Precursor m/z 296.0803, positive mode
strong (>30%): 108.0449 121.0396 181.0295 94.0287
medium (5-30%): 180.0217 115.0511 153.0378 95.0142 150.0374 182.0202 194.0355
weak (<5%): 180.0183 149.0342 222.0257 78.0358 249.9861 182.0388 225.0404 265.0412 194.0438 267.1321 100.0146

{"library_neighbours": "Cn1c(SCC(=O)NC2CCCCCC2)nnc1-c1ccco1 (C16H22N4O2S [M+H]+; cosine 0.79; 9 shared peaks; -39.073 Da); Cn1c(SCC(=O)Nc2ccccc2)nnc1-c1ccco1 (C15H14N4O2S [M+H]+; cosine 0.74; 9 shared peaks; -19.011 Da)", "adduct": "[M+H]+", "formula": "C11H13N5O3S", "precursor_ion": "C11H14N5O3S+", "fragments": "180.0217 C7H6N3OS+, 115.0511 C4H7N2O2+", "groups": "amide, imide, urea, thioether, furan", "smiles": "CNC(=O)NC(=O)CSc1nnc(-c2ccco2)n1C", "instrument": "Bruker timsTOF Pro 2", "collision_energy": "40 eV", "ccs": "225.4"}
